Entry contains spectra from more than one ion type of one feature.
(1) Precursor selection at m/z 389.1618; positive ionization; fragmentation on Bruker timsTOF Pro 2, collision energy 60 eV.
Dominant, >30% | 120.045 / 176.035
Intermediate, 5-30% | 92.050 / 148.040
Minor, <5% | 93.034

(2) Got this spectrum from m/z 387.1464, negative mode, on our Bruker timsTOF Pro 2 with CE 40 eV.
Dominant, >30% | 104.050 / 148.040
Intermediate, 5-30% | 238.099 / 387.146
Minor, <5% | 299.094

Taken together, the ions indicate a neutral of 388.1545 from 389.1618 as [M+H]+, 388.1537 from 387.1464 as [M-H]-.
Q: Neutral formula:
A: C22H20N4O3
Q: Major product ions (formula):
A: from the [M-H]- precursor, 299.094 C18H11N4O-; 238.099 C14H12N3O-; 148.040 C8H6NO2-; 104.050 C7H6N-
Q: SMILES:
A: Cn1c(=O)oc2c(C(=O)Nc3cc(CC4CC4)nn3-c3ccccc3)cccc21
